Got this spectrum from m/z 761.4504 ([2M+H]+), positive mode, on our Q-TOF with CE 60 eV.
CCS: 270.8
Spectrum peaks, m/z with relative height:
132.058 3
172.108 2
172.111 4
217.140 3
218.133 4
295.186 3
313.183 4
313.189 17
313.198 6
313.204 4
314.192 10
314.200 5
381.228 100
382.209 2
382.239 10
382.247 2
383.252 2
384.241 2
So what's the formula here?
C22H28N4O2
Does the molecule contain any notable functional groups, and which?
amide; alcohol; pyridine; imidazole
SMILES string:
O=C(NC1CC(Cn2ccnc2)CC1O)C1(c2cccnc2)CC2(CCC2)C1
